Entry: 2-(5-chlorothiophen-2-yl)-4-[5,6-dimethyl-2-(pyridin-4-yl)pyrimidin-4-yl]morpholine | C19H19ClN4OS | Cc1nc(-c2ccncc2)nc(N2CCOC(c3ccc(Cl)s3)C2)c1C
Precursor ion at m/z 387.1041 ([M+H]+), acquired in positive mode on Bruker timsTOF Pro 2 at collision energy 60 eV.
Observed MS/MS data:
large [> 30 %]: [105.045 [C6H5N2+]; 211.098 [C12H11N4+]; 213.114 [C12H13N4+]]
medium [5–30 %]: [145.077 [C9H9N2+]; 186.103 [C11H12N3+]; 199.101; 200.109; 225.114 [C13H13N4+]]
